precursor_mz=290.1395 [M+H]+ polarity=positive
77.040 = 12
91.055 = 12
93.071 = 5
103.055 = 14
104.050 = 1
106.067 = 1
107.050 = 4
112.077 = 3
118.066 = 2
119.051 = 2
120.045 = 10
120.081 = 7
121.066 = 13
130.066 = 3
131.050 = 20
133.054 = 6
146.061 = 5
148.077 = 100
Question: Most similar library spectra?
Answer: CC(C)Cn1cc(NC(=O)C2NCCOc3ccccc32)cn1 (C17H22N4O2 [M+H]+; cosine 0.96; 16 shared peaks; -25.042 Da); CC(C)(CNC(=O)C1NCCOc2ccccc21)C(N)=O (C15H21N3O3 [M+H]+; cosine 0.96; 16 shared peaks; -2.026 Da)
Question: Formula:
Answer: C16H19NO4
Question: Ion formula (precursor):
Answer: C16H20NO4+
Question: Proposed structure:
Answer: O=C(O)C1c2ccccc2OCCN1C(=O)CC1CCC1
Question: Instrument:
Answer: Bruker timsTOF Pro 2
Question: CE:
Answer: 60 eV
Question: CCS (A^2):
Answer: 165.6
